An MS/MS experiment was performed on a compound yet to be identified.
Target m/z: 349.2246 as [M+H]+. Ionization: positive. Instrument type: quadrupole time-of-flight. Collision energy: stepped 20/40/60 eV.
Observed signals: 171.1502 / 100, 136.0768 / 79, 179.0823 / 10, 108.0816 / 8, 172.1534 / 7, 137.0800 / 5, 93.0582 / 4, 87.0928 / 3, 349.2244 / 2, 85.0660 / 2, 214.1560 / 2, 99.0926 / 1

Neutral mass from [M+H]+: 349.2246 - 1.0073 = 348.2173 Da.
20 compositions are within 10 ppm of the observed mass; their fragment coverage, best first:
C18H28N4O3 +3.4 ppm, 97%
C13H26F2N8O -7.0 ppm, 97%
C11H28N10OS +1.4 ppm, 94%
Coverage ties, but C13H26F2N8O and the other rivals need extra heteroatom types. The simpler C18H28N4O3 is right (+3.4 ppm; RDBE 7).
Fragments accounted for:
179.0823 C9H11N2O2+, loss of C9H18N2O
171.1502 C9H19N2O+, loss of C9H10N2O2
136.0768 C8H10NO+, loss of C10H19N3O2
108.0816 C7H10N+, loss of C11H19N3O3
93.0582 C6H7N+, loss of C12H22N3O3
Suggested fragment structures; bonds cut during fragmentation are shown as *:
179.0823 *C(=O)NCc1c(C)cc(C)[nH]c1=O
171.1502 *N1CCN(CC2CCCO2)CC1
136.0768 *Cc1c(C)cc(C)[nH]c1=O
Pretty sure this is c1(C)cc(C)[nH]c(=O)c1CNC(=O)N1CCN(CC2CCCO2)CC1 - formula checks out as C18H28N4O3.
